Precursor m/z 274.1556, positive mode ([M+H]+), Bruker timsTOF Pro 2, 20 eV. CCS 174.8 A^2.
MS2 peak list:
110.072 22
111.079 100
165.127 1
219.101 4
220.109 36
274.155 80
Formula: C15H19N3O2. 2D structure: c1cc(OCc2nnc(C)n2C)ccc1OCC1CC1.
